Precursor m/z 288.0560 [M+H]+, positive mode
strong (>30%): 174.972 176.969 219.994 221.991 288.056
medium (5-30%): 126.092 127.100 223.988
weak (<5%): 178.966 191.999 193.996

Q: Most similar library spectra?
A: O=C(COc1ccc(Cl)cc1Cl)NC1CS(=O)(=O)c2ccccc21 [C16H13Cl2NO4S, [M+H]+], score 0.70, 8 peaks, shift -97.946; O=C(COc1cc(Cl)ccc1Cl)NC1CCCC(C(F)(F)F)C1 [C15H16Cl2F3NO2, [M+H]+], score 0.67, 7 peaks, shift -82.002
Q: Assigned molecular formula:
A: C13H15Cl2NO2
Q: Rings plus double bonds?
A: 6
Q: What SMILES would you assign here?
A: O=C(COc1cc(Cl)ccc1Cl)NC1CCCC1
Q: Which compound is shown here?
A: N-cyclopentyl-2-(2,5-dichlorophenoxy)acetamide
Q: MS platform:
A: Bruker timsTOF Pro 2
Q: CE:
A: 20 eV
Q: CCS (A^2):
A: 166.3
